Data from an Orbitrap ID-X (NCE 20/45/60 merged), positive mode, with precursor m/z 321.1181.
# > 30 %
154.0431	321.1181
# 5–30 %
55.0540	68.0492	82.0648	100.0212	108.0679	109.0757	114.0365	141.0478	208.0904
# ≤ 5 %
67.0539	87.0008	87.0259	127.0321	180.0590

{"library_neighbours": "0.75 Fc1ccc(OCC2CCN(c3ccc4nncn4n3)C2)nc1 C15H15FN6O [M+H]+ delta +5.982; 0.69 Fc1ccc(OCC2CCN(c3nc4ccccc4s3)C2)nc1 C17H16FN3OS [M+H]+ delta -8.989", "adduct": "[M+H]+", "formula": "C15H17FN4OS", "precursor_ion": "C15H18FN4OS+", "fragments": "208.0904 C10H14N3S+; 180.0590 C8H10N3S+; 154.0431 C6H8N3S+; 127.0321 C5H7N2S+; 87.0008 C2H3N2S+; 82.0648 C5H8N+; 68.0492 C4H6N+; 55.0540 C4H7+", "smiles": "Fc1ccc(OCC2CCN(c3nc(C4CC4)ns3)C2)nc1"}
